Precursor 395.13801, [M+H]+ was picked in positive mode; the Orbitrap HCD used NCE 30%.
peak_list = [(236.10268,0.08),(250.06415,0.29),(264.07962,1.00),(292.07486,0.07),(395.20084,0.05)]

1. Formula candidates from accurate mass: C17H22N4O5S (-0.9 ppm), C12H21Cl2FN10 (-1.1 ppm), C25H21ClF2 (+1.9 ppm); 78 CHNOPSFCl formulas within 5 ppm
2. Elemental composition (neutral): C17H22N4O5S
3. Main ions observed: 292.07486 C13H14N3O3S+; 264.07962 C12H14N3O2S+; 250.06415 C11H12N3O2S+
4. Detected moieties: ester, amide, thioether, pyridine, pyrimidine
5. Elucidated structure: CCOC(=O)CNC(=O)CSc1c(CC)cnc2c1c(=O)n(C)c(=O)n2C
